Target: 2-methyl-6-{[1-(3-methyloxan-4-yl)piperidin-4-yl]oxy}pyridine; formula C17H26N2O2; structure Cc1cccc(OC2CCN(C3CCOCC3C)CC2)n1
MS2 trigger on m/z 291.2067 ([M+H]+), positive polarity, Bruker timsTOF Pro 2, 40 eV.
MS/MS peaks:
69.0706	20	C5H9+
70.0657	25	C4H8N+
79.0549	72	C6H7+
81.0704	155	C6H9+
82.0658	52	C5H8N+
84.0815	220	C5H10N+
92.0503	137	C6H6N+
94.0657	77	C6H8N+
96.0814	307	C6H10N+
98.0969	65	C6H12N+
99.0811	116	C6H11O+
110.0605	999	C6H8NO+
122.0605	71	C7H8NO+
124.1124	38	C8H14N+
128.1076	162	C7H14NO+
162.0919	213	C10H12NO+
182.1546	139	C11H20NO+
205.1345	95	C12H17N2O+
208.1335	23
291.2077	66	C17H27N2O2+
